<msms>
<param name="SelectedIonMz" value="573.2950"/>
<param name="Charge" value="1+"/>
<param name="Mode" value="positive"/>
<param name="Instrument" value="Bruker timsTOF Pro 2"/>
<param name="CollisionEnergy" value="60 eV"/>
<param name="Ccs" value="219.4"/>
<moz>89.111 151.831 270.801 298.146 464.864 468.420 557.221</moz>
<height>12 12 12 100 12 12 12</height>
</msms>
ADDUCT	[2M+Na]+
FORMULA	C16H21NO3
RDBE	7
